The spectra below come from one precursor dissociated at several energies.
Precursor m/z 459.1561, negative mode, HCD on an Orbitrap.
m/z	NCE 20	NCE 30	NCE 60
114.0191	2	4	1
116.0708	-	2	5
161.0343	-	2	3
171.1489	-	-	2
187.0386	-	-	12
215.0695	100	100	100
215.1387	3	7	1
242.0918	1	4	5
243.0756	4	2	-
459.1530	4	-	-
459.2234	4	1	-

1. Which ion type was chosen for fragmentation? [M-H]-
2. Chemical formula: C26H24N2O6
3. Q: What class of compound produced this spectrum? Organic acids and derivatives / Carboxylic acids and derivatives
4. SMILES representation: c12ccccc1[nH]cc2CC(NC(=O)COc1ccc2c3c(c(=O)oc2c1)CCCC3)C(=O)O
5. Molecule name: N-{[(6-oxo-7,8,9,10-tetrahydro-6H-benzo[c]chromen-3-yl)oxy]acetyl}-L-tryptophan
